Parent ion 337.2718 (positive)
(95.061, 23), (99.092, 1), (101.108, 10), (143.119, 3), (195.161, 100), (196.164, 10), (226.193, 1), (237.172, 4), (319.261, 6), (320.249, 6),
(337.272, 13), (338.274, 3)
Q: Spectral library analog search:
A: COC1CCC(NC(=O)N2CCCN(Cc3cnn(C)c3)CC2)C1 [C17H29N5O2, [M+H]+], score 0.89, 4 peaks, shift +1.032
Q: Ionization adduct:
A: [M+H]+
Q: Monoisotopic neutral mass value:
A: 336.2638
Q: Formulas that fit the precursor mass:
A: C17H32N6O (+2.3 ppm), C22H34F2 (+5.0 ppm), C16H36N2O5 (+6.2 ppm); 11 CHNOPSFCl formulas within 10 ppm
Q: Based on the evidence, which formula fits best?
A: C17H32N6O
Q: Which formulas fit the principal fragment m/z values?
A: 320.249 C17H30N5O+; 319.261 C17H31N6+; 195.161 C10H19N4+; 101.108 C5H13N2+; 95.061 C5H7N2+
Q: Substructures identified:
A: primary amine; tertiary amine; urea; pyrazole
Q: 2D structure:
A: CC(C)CC(CN)NC(=O)N1CCCN(Cc2cnn(C)c2)CC1
Q: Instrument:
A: Bruker timsTOF Pro 2
Q: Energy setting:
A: 20 eV
Q: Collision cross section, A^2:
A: 182.6
